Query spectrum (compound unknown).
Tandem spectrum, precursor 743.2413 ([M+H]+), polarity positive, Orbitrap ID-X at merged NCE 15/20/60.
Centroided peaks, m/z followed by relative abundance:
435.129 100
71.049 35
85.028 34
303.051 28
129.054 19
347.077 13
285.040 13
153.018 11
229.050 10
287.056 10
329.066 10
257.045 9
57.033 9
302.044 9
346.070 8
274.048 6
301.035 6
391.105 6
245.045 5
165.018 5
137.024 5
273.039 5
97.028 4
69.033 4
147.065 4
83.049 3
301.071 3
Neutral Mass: 742.2320
Precursor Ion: C33H43O19+
Fragments: 435.129 C21H23O10+; 347.077 C17H15O8+; 303.051 C15H11O7+; 85.028 C4H5O2+; 71.049 C4H7O+
Diagnostic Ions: 153.018 = flavonoid A-ring RDA ion (1,3A+)
Formula: C33H42O19
Rdbe: 13
Class: Phenylpropanoids and polyketides > Flavonoids > Flavonoid glycosides
Groups: phenol, alcohol, glycoside, benzene ring
Smiles: CC1OC(OCC2OC(Oc3c(-c4ccc(OCCO)c(OCCO)c4)oc4cc(OCCO)cc(O)c4c3=O)C(O)C(O)C2O)C(O)C(O)C1O
Name: Troxerutin
